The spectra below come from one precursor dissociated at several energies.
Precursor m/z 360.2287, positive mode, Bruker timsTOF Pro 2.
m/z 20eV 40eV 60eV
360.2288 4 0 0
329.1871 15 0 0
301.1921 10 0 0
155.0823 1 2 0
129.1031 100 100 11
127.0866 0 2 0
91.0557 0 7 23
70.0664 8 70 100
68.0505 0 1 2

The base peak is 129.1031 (C6H13N2O+) when the collision energy is low and 70.0664 (C4H8N+) when it is high.
adduct	[M+H]+
fragments	329.1871 C19H25N2O3+; 301.1921 C18H25N2O2+; 129.1031 C6H13N2O+; 91.0557 C7H7+; 70.0664 C4H8N+
formula	C20H29N3O3
name	N1-[3-(benzyloxy)-2,2-dimethylcyclobutyl]-N2-methylpyrrolidine-1,2-dicarboxamide
smiles	N(C)C(=O)C1CCCN1C(=O)NC1CC(OCc2ccccc2)C1(C)C
